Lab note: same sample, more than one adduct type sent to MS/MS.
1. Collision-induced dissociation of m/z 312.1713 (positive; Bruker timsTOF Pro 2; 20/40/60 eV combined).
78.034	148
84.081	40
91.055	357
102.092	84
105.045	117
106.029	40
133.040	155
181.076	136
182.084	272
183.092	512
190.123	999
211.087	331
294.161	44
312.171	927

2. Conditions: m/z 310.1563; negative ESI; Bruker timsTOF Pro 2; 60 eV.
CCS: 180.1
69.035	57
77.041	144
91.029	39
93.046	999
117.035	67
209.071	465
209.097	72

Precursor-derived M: 311.1640 from 312.1713 as [M+H]+; 311.1636 from 310.1563 as [M-H]-.
{"formula": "C18H21N3O2", "fragments": "from the [M-H]- precursor, 209.071 C13H9N2O-, 117.035 C8H5O-, 93.046 C5H5N2-, 77.041 C6H5-, 69.035 C4H5O-", "smiles": "O=C(Nc1cccnc1)C(c1ccccc1)N1CCC(O)CC1"}
